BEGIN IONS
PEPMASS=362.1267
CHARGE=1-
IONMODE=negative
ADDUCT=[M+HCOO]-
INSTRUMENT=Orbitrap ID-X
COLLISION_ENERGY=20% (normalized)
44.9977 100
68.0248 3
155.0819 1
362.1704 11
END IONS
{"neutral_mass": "317.1288", "precursor_ion": "C16H17FN5O4-", "formula": "C15H16FN5O2", "rdbe": "10", "groups": "alcohol; benzene ring; piperidine; aryl fluoride", "smiles": "OC1(Cn2ccnn2)CCN(c2nc3c(F)cccc3o2)CC1"}
